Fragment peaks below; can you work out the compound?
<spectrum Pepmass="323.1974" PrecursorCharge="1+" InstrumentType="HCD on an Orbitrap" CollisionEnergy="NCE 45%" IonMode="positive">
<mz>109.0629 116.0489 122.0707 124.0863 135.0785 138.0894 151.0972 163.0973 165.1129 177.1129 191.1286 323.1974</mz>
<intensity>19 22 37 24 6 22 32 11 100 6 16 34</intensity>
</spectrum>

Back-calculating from [M+H]+, 323.1974 - 1.0073 yields a neutral mass of 322.1901 Da.
At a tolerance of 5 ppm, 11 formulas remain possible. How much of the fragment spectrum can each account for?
C10H26N8O2S +0.6 ppm, 22%
C10H23F5N6 -1.0 ppm, 6%
C18H22N6 -1.5 ppm, 100%
C17H26N2O4 +2.7 ppm, 7%
Fragment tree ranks C18H22N6 first (-1.5 ppm, RDBE 11).
Explaining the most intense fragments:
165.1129 C8H13N4+, loss of C10H10N2
151.0972 C7H11N4+, loss of C11H12N2
138.0894 C6H10N4+, loss of C12H13N2
124.0863 C6H10N3+, loss of C12H13N3
122.0707 C6H8N3+, loss of C12H15N3
Fragment-to-structure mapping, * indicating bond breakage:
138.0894 *N(*)c1ccc(N(C)C)nn1
124.0863 *c1ccc(N(C)C)nn1
122.0707 *c1ccc(N(C)C)nn1
Answer: 4-({4-[6-(dimethylamino)pyridazin-3-yl]piperazin-1-yl}methyl)benzonitrile; C18H22N6; CN(C)c1ccc(N2CCN(Cc3ccc(C#N)cc3)CC2)nn1
